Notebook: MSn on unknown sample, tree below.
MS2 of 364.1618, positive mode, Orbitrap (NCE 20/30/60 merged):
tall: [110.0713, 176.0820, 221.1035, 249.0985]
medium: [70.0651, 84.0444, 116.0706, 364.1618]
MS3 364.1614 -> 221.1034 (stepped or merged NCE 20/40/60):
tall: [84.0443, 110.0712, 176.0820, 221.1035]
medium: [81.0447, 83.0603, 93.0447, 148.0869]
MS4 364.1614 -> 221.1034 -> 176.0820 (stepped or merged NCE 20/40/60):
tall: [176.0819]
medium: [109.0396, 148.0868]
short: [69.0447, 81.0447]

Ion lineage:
C16H22N5O5+ -(C6H9NO3)-> C10H13N4O2+ -(CH3NO)-> C9H10N3O+
PRECURSOR_TYPE:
[M+H]+
From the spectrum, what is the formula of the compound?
C16H21N5O5
Any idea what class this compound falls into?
Polypeptides
Candidate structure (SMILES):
O=C1CCC(C(=O)NC(Cc2cnc[nH]2)C(=O)N2CCCC2C(=O)O)N1
What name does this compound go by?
Pglu-his-pro
